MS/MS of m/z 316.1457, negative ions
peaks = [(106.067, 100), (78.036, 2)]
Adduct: [M-H]-
Neutral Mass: 317.1528
Formula: C20H19N3O
Fragments: 106.067 C7H8N-
Smiles: c1cc(C(NC(=O)Cc2ccncc2C)c2ccccc2)ccn1
Instrument: Bruker timsTOF Pro 2
Collision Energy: 40 eV
Ccs: 178.8
